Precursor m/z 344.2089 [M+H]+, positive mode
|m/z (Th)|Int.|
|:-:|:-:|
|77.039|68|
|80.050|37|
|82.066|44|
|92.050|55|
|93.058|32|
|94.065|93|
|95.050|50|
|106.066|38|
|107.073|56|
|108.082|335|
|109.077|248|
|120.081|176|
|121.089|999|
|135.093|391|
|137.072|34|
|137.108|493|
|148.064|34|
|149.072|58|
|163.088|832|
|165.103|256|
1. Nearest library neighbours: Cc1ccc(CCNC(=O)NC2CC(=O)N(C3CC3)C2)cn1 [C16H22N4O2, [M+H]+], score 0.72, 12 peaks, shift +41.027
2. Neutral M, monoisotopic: 343.2008
3. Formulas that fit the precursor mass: C13H28F3N5S (-0.4 ppm), C15H26FN5O3 (-1.0 ppm), C18H25N5O2 (+2.3 ppm), C15H31F2NO3S (+6.9 ppm), C11H30FN7S2 (+8.2 ppm); 28 CHNOPSFCl formulas within 10 ppm
4. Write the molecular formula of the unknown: C18H25N5O2
5. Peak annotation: 163.088 C9H11N2O+; 137.108 C8H13N2+; 135.093 C8H11N2+; 121.089 C8H11N+; 108.082 C7H10N+
6. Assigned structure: CCc1n[nH]c(=O)c(CNC(=O)NCc2cc(C)nc(C)c2)c1CC
7. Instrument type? Bruker timsTOF Pro 2
8. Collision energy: 60 eV
9. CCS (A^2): 191.6
